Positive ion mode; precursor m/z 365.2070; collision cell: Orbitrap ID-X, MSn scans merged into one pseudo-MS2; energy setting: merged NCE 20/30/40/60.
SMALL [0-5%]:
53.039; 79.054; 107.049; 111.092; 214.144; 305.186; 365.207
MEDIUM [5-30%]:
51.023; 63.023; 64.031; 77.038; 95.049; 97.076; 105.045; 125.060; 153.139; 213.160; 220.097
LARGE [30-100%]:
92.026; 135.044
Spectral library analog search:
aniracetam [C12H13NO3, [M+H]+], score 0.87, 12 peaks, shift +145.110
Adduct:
[M+H]+
What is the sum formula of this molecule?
C19H28N2O5
Determine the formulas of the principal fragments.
135.044 C8H7O2+, 95.049 C6H7O+, 92.026 C6H4O+
Substructure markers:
135.044 = methylenedioxybenzyl or methoxybenzoyl; 77.038 = phenyl
Structural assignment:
COC(=O)C(CC(C)C)NC(=O)CCCNC(=O)c1ccc(OC)cc1
